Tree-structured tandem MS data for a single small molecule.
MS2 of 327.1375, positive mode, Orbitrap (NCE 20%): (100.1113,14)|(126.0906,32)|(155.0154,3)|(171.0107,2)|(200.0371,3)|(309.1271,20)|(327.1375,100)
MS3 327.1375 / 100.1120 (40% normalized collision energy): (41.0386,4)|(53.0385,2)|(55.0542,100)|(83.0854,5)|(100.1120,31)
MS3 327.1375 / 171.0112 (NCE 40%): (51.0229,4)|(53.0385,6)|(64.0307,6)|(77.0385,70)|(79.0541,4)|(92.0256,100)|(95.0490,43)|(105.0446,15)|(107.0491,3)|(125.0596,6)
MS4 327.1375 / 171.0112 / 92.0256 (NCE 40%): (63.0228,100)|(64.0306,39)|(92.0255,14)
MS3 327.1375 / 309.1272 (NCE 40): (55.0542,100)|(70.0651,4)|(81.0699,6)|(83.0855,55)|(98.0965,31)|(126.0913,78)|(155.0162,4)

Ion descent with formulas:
C15H23N2O4S+, minus C9H9NO4S gives C6H14N+
C15H23N2O4S+, minus C8H16N2O gives C7H7O3S+, minus CH3O2S gives C6H4O+
C15H23N2O4S+, minus H2O gives C15H21N2O3S+
Adduct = [M+H]+
Formula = C15H22N2O4S
Smiles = COc1cccc(S(=O)(=O)NCC(=O)N2CCCCCC2)c1
